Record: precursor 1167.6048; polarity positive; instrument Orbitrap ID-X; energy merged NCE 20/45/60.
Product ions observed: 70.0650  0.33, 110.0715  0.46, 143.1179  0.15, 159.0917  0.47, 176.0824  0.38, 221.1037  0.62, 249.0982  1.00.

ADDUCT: [M+H]+
FORMULA: C56H78N16O12
FRAGMENTS: 249.0982 C11H13N4O3+; 221.1037 C10H13N4O2+; 159.0917 C10H11N2+; 143.1179 C7H15N2O+; 110.0715 C5H8N3+; 70.0650 C4H8N+
DIAGNOSTIC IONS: 159.0917 = tryptophan immonium; 110.0715 = histidine immonium; 70.0650 = pyrrolinium (proline/pyrrolidine immonium)
SMILES: CCNC(=O)C1CCCN1C(=O)C(CCCN=C(N)N)NC(=O)C(CC(C)C)NC(=O)C(C)NC(=O)C(Cc1ccc(O)cc1)NC(=O)C(CO)NC(=O)C(Cc1c[nH]c2ccccc12)NC(=O)C(Cc1cnc[nH]1)NC(=O)C1CCC(=O)N1
NAME: Alarelin
